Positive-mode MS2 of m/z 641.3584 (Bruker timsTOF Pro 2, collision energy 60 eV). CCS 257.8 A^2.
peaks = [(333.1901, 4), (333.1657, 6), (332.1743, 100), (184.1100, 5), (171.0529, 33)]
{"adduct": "[2M+Na]+", "formula": "C19H23N3O", "smiles": "CC(NC(=O)N1CCC(Cc2ccccc2)C1)c1ccccn1"}
